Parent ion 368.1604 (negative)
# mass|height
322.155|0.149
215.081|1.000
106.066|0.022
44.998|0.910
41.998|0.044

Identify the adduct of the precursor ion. [M+HCOO]-. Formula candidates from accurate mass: C12H18FN9O (+1.1 ppm), C11H25N5O4S (-1.6 ppm), C16H25ClF3N (-1.7 ppm), C13H26ClN3O4 (+3.1 ppm), C19H21N3O2 (-3.7 ppm); 15 CHNOPSFCl formulas within 5 ppm. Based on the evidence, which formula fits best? C19H21N3O2. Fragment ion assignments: 322.155 C19H20N3O2-, 215.081 C12H11N2O2-, 41.998 CNO-. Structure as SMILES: Cc1ccccc1NC(=O)NCC(O)c1ccc2c(ccn2C)c1. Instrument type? Orbitrap ID-X. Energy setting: NCE 20%.
